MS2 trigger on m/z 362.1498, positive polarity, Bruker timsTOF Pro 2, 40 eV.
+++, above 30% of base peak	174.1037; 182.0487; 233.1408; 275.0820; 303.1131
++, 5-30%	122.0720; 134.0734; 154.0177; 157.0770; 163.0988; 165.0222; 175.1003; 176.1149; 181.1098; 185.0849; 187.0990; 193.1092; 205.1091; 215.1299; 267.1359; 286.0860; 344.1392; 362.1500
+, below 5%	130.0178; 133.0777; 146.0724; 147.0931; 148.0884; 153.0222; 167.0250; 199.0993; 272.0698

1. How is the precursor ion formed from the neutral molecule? [M+H]+
2. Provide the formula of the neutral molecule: C16H20ClN7O
3. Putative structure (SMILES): CNC(=O)c1nc(C)c(C)c(N2CCC(Nc3ncc(Cl)cn3)C2)n1
